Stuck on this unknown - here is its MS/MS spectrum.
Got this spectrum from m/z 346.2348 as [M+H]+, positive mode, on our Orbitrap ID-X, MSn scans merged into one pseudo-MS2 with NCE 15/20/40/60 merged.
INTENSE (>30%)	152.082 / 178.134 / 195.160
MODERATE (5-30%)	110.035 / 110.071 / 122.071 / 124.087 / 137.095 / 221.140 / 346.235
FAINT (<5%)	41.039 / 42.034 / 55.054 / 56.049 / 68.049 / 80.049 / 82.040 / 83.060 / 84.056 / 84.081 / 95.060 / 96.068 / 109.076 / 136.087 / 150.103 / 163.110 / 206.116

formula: C17H27N7O
smiles: CCCn1nccc1NC(=O)NC1CCCN(c2cc(C)nn2C)C1
